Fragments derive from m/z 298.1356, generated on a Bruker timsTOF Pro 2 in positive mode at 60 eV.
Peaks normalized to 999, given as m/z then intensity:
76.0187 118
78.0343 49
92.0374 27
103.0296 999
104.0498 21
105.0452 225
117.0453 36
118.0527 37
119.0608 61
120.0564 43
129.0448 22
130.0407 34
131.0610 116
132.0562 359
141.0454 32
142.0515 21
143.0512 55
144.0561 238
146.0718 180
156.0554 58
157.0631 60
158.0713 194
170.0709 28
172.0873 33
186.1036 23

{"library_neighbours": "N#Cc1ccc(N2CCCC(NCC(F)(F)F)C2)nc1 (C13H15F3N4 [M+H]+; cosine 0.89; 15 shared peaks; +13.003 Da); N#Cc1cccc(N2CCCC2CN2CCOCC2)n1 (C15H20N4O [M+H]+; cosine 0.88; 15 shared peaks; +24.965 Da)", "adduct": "[M+H]+", "candidate_formulas": "C17H16FN3O (+2.0 ppm), C12H22F2NO3P (-7.4 ppm), C12H19N5O2S (+8.0 ppm), C11H21ClFN3O3 (+9.3 ppm); 27 CHNOPSFCl formulas within 10 ppm", "formula": "C17H16FN3O", "smiles": "N#Cc1ccc(N2CCC(Oc3ccc(F)cc3)CC2)nc1"}
